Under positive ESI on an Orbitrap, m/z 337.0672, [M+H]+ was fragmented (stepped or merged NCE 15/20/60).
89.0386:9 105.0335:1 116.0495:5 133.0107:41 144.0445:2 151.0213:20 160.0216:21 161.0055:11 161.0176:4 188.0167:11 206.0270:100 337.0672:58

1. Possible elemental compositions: C15H16N2O3S2 (-0.9 ppm), C7H9F5N6O4 (-1.8 ppm), C13H16ClF2N2O2P (-2.0 ppm), C16H17O4PS (+4.2 ppm), C7H15ClF2N6O3S (+4.9 ppm); 56 CHNOPSFCl formulas within 5 ppm
2. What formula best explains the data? C15H16N2O3S2
3. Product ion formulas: 188.0167 C10H6NOS+; 161.0176 C8H5N2S+; 160.0216 C9H6NS+
4. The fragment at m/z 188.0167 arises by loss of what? C5H11NO2S
5. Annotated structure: CS(=O)(=O)C1CCN(C(=O)c2ncsc2-c2ccccc2)C1
